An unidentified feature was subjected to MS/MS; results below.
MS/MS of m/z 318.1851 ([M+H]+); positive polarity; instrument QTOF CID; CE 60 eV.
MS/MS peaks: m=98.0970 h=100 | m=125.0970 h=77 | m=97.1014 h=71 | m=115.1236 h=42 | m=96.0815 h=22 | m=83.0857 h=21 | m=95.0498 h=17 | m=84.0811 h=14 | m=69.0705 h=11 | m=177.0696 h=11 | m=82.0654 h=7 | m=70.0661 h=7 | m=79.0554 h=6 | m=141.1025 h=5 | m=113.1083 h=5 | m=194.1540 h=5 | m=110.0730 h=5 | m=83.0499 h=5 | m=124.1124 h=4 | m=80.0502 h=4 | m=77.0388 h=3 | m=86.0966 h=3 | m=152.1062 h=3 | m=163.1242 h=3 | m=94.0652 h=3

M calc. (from [M+H]+): 318.1851 - 1.0073 = 317.1778 Da
formula_candidates=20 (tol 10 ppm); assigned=C14H27N3O3S; error=+1.6 ppm; rdbe=3
Interpreting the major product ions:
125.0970 C8H13O+, loss of C6H15N3O2S
115.1236 C6H15N2+, loss of C8H13NO3S
98.0970 C6H12N+, loss of C8H16N2O3S
97.1014 C7H13+, loss of C7H15N3O3S
96.0815 C6H10N+, loss of C8H18N2O3S
Rough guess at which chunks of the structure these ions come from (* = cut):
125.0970 *C(=O)C1C(C)(C)C1(C)C
115.1236 *NCC1CCCN(*)C1
98.0970 *CC1CCCN(*)C1
97.1014 *C1C(C)(C)C1(C)C
Note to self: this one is CC1(C)C(C(=O)N2CCCC(CNS(N)(=O)=O)C2)C1(C)C, C14H27N3O3S.
